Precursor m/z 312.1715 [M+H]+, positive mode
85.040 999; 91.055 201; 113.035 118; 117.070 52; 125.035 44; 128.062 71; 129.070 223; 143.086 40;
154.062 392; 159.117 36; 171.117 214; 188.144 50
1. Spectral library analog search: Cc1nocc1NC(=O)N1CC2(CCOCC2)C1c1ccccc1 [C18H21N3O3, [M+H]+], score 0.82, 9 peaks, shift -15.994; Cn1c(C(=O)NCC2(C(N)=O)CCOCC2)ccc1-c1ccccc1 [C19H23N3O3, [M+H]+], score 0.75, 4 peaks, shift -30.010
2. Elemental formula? C18H21N3O2
3. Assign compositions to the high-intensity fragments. 154.062 C6H8N3O2+, 129.070 C10H9+, 85.040 C3H5N2O+
4. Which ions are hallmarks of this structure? 91.055 = benzyl/tropylium
5. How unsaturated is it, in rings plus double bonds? 10
6. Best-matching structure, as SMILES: C1CCCC12CN(C(=O)Nc1conc1C)C2c1ccccc1
7. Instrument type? Bruker timsTOF Pro 2
8. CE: 20/40/60 eV combined
9. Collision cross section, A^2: 258.3
